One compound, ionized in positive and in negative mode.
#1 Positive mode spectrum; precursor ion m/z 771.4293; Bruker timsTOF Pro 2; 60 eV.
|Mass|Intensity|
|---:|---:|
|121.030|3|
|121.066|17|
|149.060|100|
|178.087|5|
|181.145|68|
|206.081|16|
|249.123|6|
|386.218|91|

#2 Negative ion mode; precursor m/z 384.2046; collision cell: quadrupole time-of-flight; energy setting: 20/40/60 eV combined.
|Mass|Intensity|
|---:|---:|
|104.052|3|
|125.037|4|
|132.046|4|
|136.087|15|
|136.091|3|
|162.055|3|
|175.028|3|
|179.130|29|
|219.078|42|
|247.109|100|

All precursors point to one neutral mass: 385.2110 from 771.4293 as [2M+H]+, 385.2119 from 384.2046 as [M-H]-.
{"formula": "C20H27N5O3", "fragments": "from the [M-H]- precursor, 132.046 C8H6NO-, 125.037 C5H5N2O2-", "name": "2-ethoxy-N-{2-[8-methyl-3-(propan-2-yl)-5H,6H,7H,8H-[1,2,4]triazolo[4,3-a]pyrazin-7-yl]-2-oxoethyl}benzamide", "smiles": "CCOc1ccccc1C(=O)NCC(=O)N1CCn2c(C(C)C)nnc2C1C"}
